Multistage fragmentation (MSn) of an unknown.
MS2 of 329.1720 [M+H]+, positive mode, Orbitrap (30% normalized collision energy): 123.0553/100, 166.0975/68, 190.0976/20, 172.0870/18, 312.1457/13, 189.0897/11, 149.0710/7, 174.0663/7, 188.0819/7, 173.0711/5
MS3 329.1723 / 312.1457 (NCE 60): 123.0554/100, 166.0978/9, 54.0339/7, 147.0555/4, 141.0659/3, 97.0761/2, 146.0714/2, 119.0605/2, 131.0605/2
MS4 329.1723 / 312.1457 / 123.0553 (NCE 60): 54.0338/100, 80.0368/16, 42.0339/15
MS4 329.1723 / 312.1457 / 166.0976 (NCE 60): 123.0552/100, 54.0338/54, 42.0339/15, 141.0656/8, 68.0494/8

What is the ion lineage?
C16H21N6O2+, minus H3N gives C16H18N5O2+, minus C10H11N3O gives C6H7N2O+
C16H21N6O2+, minus H3N gives C16H18N5O2+, minus C8H6N2O gives C8H12N3O+
- Deduce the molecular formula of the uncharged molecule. C16H20N6O2
- Tentative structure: Cc1cc(C(=O)N2CCN(c3ncccc3C(N)=O)CC2)n(C)n1
